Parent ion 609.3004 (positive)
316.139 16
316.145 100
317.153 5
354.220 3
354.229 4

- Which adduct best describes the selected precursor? [2M+Na]+
- Top-ranked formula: C15H23N3OS
- Instrument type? Bruker timsTOF Pro 2
- Collision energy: 20 eV
- Collision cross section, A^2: 250.8
